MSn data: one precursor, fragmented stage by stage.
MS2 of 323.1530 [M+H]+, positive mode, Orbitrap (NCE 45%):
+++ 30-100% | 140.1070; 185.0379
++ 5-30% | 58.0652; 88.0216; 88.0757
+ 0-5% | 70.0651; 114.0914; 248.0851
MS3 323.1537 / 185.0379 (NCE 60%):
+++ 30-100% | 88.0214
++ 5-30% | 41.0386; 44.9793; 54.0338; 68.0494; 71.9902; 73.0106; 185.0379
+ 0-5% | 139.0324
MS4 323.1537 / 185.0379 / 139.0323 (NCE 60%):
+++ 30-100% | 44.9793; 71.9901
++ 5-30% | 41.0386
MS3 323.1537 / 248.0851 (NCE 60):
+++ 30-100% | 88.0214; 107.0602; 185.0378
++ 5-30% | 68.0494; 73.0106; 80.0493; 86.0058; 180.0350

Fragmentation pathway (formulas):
C15H23N4O2S+, minus C3H9NO gives C12H14N3OS+
Formula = C15H22N4O2S
Smiles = c1(C(=O)N2CCC3OCCN(C)C3C2)csc(NC2CC2)n1
